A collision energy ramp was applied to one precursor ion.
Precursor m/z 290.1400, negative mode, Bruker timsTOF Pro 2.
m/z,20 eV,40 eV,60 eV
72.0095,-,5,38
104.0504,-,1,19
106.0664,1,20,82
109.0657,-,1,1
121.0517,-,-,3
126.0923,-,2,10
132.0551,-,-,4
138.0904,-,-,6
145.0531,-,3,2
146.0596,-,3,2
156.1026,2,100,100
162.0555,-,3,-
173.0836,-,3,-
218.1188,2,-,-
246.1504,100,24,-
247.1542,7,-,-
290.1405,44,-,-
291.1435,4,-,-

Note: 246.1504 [C15H20NO2-] is the top peak at low CE, replaced by 156.1026 [C8H14NO2-] once the energy is high.
adduct	[M-H]-
formula	C16H21NO4
smiles	Cc1ccc(NC(=O)C2OCCC2C(C)C)cc1C(=O)O
